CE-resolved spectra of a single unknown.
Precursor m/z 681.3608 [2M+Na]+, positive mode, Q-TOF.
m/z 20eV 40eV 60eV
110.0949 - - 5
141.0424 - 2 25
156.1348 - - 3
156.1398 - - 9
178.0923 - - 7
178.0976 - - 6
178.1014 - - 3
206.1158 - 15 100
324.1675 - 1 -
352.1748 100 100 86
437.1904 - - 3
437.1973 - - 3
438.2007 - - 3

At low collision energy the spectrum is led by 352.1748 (C17H23N5NaO2+); at high energy, 206.1158 (C10H17NNaO2+) takes over.
Label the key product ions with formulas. 352.1748 C17H23N5NaO2+; 206.1158 C10H17NNaO2+
Candidate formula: C17H23N5O2
Inferred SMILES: CCOC(=O)C1(NCc2nnnn2-c2ccccc2)CCCCC1
